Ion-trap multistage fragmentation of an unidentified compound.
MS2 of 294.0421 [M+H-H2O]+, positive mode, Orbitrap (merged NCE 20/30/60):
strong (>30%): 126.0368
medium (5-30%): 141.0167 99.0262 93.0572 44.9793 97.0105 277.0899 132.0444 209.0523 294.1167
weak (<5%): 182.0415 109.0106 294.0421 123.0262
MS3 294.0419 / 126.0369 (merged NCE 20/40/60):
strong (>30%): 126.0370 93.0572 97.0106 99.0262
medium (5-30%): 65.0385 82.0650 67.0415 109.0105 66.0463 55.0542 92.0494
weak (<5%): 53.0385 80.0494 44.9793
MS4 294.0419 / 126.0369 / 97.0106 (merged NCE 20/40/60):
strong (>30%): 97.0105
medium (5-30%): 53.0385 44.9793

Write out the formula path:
C14H13FNOS2+, minus C8H5FOS gives C6H8NS+, minus CH3N gives C5H5S+
Q: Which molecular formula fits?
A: C14H14FNO2S2
Q: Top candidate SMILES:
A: O=C(CSc1ccc(F)cc1)NCC(O)c1ccsc1
